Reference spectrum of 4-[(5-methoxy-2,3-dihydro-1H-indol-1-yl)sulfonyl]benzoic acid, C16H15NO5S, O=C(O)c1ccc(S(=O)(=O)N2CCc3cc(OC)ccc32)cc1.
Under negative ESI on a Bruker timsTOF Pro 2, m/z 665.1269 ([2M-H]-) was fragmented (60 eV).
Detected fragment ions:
76.0333 4 C6H4-
120.0213 18 C7H4O2-
120.0249 4
139.9936 100 C6H4O2S-
140.0007 13
148.0760 2 C9H10NO-
288.0704 33 C15H14NO3S-
